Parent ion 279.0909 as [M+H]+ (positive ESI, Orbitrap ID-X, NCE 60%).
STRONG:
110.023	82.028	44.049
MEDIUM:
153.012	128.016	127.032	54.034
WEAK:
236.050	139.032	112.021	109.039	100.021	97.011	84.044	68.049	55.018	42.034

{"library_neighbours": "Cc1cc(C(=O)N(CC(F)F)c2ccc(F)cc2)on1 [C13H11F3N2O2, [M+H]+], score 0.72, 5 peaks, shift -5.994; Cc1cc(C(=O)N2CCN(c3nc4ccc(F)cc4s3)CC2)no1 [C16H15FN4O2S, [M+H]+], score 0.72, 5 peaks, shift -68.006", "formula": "C12H14N4O2S", "fragments": "127.032 C5H7N2S+, 110.023 C5H4NO2+, 82.028 C4H4NO+, 54.034 C3H4N+, 44.049 C2H6N+", "smiles": "Cc1cc(C(=O)Nc2nc3c(s2)CN(C)CC3)on1"}
